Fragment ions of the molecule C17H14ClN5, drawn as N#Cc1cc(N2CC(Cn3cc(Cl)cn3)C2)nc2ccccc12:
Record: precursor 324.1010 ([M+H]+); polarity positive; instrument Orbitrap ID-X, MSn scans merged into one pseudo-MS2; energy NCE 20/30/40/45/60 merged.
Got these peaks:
intense: 182.071, 222.103, 324.101. moderate: 115.006, 153.045, 154.040, 155.037, 171.055, 207.079. faint: 75.023, 100.018, 119.060, 126.034, 143.037, 155.060, 206.071.
